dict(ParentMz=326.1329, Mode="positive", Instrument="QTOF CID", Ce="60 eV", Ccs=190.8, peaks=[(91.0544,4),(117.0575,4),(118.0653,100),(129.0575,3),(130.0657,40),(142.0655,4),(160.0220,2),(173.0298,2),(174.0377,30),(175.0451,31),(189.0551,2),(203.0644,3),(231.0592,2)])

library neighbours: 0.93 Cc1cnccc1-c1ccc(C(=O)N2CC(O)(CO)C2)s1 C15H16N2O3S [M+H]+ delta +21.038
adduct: [M+H]+
neutral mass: 325.1249
formula: C18H19N3OS
smiles: Cc1cnccc1-c1ccc(C(=O)NCC2(C#N)CCCC2)s1
